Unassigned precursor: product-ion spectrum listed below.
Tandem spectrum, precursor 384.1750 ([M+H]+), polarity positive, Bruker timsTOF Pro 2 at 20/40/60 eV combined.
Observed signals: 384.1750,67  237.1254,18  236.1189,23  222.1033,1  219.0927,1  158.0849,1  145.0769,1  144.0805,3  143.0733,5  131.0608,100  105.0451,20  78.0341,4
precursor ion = C21H26N3O2S+
fragments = 236.1189 C15H14N3+, 131.0608 C8H7N2+
formula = C21H25N3O2S
groups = aniline nitrogen; benzene ring; pyridine; imidazole
smiles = O=S(=O)(Cc1cccc(NCc2cn3ccccc3n2)c1)C1CCCCC1
name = 3-[(cyclohexanesulfonyl)methyl]-N-({imidazo[1,2-a]pyridin-2-yl}methyl)aniline
